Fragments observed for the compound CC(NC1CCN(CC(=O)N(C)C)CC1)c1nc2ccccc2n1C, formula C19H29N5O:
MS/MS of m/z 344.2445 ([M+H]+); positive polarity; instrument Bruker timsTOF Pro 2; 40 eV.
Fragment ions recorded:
#1 84.082 [1.00]
#2 86.063 [0.02]
#3 92.051 [0.05]
#4 96.081 [0.37]
#5 98.097 [0.19]
#6 110.097 [0.04]
#7 115.087 [0.04]
#8 124.077 [0.03]
#9 129.103 [0.88]
#10 131.061 [0.03]
#11 133.077 [0.88]
#12 139.124 [0.28]
#13 141.103 [0.68]
#14 159.092 [0.99]
#15 167.120 [0.08]
#16 169.135 [0.11]
#17 212.176 [0.04]
CCS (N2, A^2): 183.9
